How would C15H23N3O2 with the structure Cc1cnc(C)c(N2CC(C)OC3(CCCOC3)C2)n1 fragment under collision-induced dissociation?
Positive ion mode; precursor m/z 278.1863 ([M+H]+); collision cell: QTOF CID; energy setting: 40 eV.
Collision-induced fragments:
97.065(12) [C6H9O+] 109.077(100) [C6H9N2+] 136.088(22) [C7H10N3+] 137.098(18) [C9H13O+] 148.088(10) [C8H10N3+] 164.119(34) [C9H14N3+] 278.188(20) [C15H24N3O2+]
